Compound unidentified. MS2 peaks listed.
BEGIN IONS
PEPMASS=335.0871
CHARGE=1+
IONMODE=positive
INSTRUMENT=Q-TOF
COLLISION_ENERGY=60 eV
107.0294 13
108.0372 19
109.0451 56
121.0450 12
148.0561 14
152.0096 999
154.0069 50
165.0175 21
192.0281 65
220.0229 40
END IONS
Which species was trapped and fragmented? [M+H]+
So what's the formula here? C16H15FN2O3S
Write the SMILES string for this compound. COC(=O)C1(NC(=O)Cc2nc(-c3ccc(F)cc3)cs2)CC1
